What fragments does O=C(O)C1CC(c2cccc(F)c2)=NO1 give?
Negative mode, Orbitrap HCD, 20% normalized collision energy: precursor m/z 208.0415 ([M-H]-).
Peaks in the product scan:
- INTENSE (above 30% of base peak): 41.0028 [C2HO-] 43.0184 [C2H3O-]
- MODERATE (5-30%): 164.0508
